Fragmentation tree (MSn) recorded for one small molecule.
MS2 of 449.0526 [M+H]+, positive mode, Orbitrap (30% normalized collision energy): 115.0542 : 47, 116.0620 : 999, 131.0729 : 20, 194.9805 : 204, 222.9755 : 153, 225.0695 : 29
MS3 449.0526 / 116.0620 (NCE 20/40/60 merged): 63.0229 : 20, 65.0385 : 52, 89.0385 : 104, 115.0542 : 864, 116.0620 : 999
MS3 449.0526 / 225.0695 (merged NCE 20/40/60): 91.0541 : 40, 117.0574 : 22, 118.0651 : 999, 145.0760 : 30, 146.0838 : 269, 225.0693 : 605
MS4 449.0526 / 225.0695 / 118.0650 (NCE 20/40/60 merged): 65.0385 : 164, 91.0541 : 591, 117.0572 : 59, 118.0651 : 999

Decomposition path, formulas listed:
C20H22BrN2O3S+, minus C11H14BrN2O3S gives C9H8+
C20H22BrN2O3S+, minus C10H9BrO gives C10H13N2O2S+, minus C2H5NO2S gives C8H8N+
Anyone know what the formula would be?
C20H21BrN2O3S
In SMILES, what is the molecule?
CS(=O)(=O)N1CCN(C(=O)C2(c3cccc(Br)c3)CC2)Cc2ccccc21
Which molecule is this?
4-[1-(3-bromophenyl)cyclopropanecarbonyl]-1-methanesulfonyl-2,3,4,5-tetrahydro-1H-1,4-benzodiazepine
